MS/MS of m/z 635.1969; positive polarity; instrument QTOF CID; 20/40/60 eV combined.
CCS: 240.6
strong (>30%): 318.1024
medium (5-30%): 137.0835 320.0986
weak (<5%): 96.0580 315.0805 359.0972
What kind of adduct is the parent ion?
[2M+H]+
What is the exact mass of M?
317.0946
Which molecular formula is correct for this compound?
C14H15N5O2S
Annotated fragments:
137.0835 C6H9N4+
Substructure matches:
nitrile; sulfonamide; benzene ring; pyrrolidine
Tentative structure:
Cc1cccc(S(=O)(=O)N2CCC(c3nnc[nH]3)C2)c1C#N
Can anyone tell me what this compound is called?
2-methyl-6-{[3-(4H-1,2,4-triazol-3-yl)pyrrolidin-1-yl]sulfonyl}benzonitrile
